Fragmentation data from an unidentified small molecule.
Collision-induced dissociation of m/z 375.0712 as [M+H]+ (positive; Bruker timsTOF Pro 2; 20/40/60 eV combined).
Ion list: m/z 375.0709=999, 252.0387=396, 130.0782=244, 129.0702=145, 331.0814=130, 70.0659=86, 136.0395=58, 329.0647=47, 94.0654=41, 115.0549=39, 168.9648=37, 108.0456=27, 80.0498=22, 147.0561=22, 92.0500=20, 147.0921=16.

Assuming [M+H]+, subtracting the adduct gives 375.0712 - 1.0073 = 374.0639 Da for the neutral.
Allowing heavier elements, C18H19BrN2O2 fits at +2.5 ppm (RDBE 10).
Consistent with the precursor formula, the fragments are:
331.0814 C17H20BrN2+, loss of carbon dioxide (CO2)
329.0647 C17H18BrN2+, loss of formic acid (or H2O + CO) (CH2O2)
252.0387 C12H15BrN+, loss of C6H5NO2
136.0395 C7H6NO2+, loss of C11H14BrN
130.0782 C10H10+, loss of C8H10BrN2O2
129.0702 C10H9+, loss of C8H11BrN2O2
115.0549 C9H7+, loss of C9H13BrN2O2
94.0654 C6H8N+, loss of C12H12BrNO2
70.0659 C4H8N+, loss of C14H12BrNO2
Rough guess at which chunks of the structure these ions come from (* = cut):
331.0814 *c1cccnc1CN1CCC(c2ccccc2Br)CC1
329.0647 *c1cccnc1CN1CCC(c2ccccc2Br)CC1
252.0387 *CN1CCC(c2ccccc2Br)CC1
136.0395 *Cc1ncccc1C(=O)O
Output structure O=C(O)c1cccnc1CN1CCC(c2ccccc2Br)CC1, formula C18H19BrN2O2.
